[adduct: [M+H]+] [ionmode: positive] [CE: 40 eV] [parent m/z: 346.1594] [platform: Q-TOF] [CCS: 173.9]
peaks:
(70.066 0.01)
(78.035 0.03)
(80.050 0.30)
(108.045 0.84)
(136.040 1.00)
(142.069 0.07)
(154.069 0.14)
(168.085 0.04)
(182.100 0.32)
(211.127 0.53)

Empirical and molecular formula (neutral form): C18H23N3O2S
Tentative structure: CC(C)c1csc(C2CCCN(C(=O)Cn3ccccc3=O)C2)n1
